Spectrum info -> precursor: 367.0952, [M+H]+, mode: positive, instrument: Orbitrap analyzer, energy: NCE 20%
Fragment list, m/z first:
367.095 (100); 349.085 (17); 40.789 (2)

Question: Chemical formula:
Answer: C19H15ClN4O2
Question: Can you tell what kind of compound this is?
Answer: Indoles and derivatives / Pyridoindoles
Question: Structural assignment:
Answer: COc1c(Cl)cc2c([nH]c3cnccc32)c1NC(=O)c1cccnc1C
